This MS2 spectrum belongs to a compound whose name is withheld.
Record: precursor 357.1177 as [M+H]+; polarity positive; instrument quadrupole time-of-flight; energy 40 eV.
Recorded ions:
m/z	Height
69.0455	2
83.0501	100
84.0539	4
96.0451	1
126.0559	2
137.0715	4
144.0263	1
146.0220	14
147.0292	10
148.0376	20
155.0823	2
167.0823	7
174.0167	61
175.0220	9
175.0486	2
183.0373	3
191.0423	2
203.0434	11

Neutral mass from [M+H]+: 357.1177 - 1.0073 = 356.1104 Da.
formula_candidates=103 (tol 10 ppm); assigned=C15H15F3N4O3; error=+2.2 ppm; rdbe=9
Observed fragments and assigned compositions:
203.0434 C8H6F3N2O+, loss of C7H10N2O2
174.0167 C7H3F3NO+, loss of C8H13N3O2
148.0376 C6H5F3N+, loss of C9H11N3O3
146.0220 C6H3F3N+, loss of C9H13N3O3
83.0501 C5H7O+, loss of C10H9F3N4O2
Substructures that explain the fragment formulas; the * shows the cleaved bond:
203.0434 *CNC(=O)c1ccncc1C(F)(F)F
174.0167 *C(=O)c1ccncc1C(F)(F)F
148.0376 *c1ccncc1C(F)(F)F
146.0220 *c1ccncc1C(F)(F)F
Correct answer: c1(C2OCCC2CNC(=O)c2ccncc2C(F)(F)F)nc(C)no1 with formula C15H15F3N4O3
